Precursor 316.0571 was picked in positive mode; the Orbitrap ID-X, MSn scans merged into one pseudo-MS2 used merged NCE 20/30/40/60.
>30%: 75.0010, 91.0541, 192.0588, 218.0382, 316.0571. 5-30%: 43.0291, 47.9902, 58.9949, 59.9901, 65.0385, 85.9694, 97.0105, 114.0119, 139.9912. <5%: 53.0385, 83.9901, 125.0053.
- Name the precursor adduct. [M+H]+
- Monoisotopic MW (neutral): 315.0500
- Assign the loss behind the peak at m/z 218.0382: C5H6S
- Molecular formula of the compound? C15H13N3OS2
- Proposed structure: O=C(Cc1cccs1)Nc1nnc(Cc2ccccc2)s1
- Exam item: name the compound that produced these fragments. N-(5-benzyl-1,3,4-thiadiazol-2-yl)-2-(thiophen-2-yl)acetamide
